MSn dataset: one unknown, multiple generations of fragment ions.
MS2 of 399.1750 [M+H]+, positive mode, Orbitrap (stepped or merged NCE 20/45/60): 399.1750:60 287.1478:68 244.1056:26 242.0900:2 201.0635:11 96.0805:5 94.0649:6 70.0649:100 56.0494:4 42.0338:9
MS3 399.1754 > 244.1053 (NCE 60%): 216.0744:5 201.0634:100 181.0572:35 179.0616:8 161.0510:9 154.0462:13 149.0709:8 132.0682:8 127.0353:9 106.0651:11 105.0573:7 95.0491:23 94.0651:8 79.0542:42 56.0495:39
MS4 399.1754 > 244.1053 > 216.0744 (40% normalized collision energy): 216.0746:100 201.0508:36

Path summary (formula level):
C17H22F3N6O2+ -(C6H9N3O2)-> C11H13F3N3+ -(C2H4)-> C9H9F3N3+
1. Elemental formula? C17H21F3N6O2
2. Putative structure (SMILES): O=C(CN1CCC(c2nc(C(F)(F)F)n3c2CNCC3)CC1)Nc1ccon1
